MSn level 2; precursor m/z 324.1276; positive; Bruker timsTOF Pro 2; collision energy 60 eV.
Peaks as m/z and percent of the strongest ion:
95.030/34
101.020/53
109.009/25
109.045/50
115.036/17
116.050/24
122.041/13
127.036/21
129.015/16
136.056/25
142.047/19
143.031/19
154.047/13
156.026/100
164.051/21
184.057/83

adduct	[M+H]+
fragments	184.057 C9H8F2NO+; 156.026 C7H4F2NO+; 136.056 C8H7FN+; 127.036 C7H5F2+; 109.045 C7H6F+; 109.009 C6H2FO+; 101.020 C5H3F2+; 95.030 C6H4F+
formula	C14H15F2N5O2
rdbe	9
groups	amide; benzene ring; aryl fluoride
smiles	CC(C)c1nnnn1CC(=O)N1CCOc2c(F)ccc(F)c21
